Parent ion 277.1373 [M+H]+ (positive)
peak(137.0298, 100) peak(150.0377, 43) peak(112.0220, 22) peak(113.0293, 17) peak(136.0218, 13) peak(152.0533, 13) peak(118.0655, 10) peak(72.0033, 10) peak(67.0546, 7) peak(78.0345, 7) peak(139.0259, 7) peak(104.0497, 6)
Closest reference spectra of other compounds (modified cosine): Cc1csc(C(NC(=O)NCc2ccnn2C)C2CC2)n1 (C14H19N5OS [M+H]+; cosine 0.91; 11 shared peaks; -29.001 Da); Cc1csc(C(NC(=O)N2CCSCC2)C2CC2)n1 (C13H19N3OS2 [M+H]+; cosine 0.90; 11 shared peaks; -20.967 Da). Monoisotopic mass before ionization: 276.1296. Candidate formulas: C15H20N2OS (+1.4 ppm), C10H15F3N6 (-3.6 ppm), C12H18F6 (-4.5 ppm), C13H25O2PS (-4.6 ppm); 22 CHNOPSFCl formulas within 10 ppm. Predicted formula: C15H20N2OS. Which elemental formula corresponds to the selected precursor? C15H21N2OS+. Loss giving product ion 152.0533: C7H11NO. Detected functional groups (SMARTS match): amide; thiazole. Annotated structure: Cc1csc(C(NC(=O)CC2C=CCC2)C2CC2)n1. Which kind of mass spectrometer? Bruker timsTOF Pro 2. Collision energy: 60 eV. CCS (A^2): 164.1.
